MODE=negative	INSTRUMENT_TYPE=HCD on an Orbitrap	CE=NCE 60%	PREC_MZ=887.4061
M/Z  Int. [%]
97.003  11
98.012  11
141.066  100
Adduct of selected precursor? [M-H]-
Q: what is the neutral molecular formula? C49H54F2N8O6
Degrees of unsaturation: 26
Compound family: Fluorenes
Canonical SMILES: FC1(F)c2cc(-c3ccc4nc(C5C6CCC(C6)N5C(=O)C(NC(=O)OC)C(C)C)[nH]c4c3)ccc2-c2ccc(-c3cnc(C4CC5(CC5)CN4C(=O)C(NC(=O)OC)C(C)C)[nH]3)cc21
Any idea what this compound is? Ledipasvir
